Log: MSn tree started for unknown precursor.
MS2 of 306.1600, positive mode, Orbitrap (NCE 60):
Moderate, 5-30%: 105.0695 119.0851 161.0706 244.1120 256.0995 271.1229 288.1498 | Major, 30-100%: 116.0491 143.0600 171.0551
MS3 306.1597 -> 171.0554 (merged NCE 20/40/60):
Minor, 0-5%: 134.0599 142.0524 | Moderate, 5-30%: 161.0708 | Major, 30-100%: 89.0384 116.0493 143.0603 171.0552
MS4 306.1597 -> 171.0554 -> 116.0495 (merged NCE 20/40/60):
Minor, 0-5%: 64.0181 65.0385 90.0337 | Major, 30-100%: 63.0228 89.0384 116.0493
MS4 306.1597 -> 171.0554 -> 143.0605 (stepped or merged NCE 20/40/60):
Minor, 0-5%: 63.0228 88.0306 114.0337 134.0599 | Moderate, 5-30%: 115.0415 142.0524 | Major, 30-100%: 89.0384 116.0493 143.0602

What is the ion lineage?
C19H20N3O+ -(C9H13N)-> C10H7N2O+ -(C2HNO)-> C8H6N+
C19H20N3O+ -(C9H13N)-> C10H7N2O+ -(CO)-> C9H7N2+
1. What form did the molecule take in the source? [M+H]+
2. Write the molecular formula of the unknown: C19H19N3O
3. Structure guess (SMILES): Cc1cc(C)c(NC(=O)c2cc3ccccc3nc2N)c(C)c1
